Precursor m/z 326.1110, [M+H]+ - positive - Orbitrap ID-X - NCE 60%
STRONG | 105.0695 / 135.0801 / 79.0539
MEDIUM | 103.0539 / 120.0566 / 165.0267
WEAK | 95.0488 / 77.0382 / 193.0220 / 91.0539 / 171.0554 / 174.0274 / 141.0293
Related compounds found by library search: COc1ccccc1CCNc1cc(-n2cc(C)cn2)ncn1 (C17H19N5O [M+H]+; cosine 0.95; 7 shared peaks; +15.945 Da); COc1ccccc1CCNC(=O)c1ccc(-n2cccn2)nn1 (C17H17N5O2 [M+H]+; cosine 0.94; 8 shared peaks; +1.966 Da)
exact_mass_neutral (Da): 325.1038
Candidate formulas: C15H14F3N3O2 (-0.3 ppm), C7H16ClF4N7O (-1.2 ppm), C12H18ClF6N (+1.6 ppm), C11H24N3O2PS2 (-3.2 ppm); 30 CHNOPSFCl formulas within 5 ppm
What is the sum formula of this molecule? C15H14F3N3O2
Note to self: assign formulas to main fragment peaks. 135.0801 C9H11O+, 105.0695 C8H9+, 103.0539 C8H7+, 95.0488 C6H7O+, 79.0539 C6H7+
Enter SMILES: COc1cccc(CCNC(=O)c2nccc(C(F)(F)F)n2)c1
